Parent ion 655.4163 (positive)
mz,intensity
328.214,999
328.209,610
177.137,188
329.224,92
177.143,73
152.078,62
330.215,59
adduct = [2M+H]+
formula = C18H25N5O
fragments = 328.214 C18H26N5O+; 177.137 C11H17N2+
groups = aniline nitrogen, urea, benzene ring, piperazine, pyrazole
smiles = c1ccc(C)c(N2CCN(C(=O)Nc3c(C)nn(C)c3C)CC2)c1
instrument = Bruker timsTOF Pro 2
collision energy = 20 eV
ccs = 282.5
